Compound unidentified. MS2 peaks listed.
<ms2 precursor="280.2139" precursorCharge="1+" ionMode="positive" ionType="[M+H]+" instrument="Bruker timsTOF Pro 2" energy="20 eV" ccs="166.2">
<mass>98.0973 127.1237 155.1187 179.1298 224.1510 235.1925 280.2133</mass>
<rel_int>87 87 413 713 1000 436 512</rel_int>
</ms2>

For [M+H]+ the neutral molecule weighs 280.2139 - 1.0073 = 279.2066.
6 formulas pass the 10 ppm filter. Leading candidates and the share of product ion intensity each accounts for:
C14H25N5O +2.6 ppm, 100%
C12H30N3O2P -3.4 ppm, 85%
C13H29NO5 +7.3 ppm, 79%
Record: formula C14H25N5O; mass accuracy +2.6 ppm; RDBE 5; chosen by fragment support.
Explaining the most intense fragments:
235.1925 C13H23N4+, loss of formamide (or NH3 + CO) (CH3NO)
224.1510 C10H18N5O+, loss of butene (C4H8)
179.1298 C9H15N4+, loss of C5H11NO
155.1187 C8H15N2O+, loss of C6H11N3
98.0973 C6H12N+, loss of C8H14N4O
Substructures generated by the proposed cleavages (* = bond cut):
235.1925 *C1(C)CCCCN1Cc1ncnn1C(C)(C)C
224.1510 *n1ncnc1CN1CCCCC1(C)C(N)=O
155.1187 *CN1CCCCC1(C)C(N)=O
98.0973 *N1CCCCC1(*)C
Structure: CC1(C(N)=O)CCCCN1Cc1ncnn1C(C)(C)C (C14H25N5O).
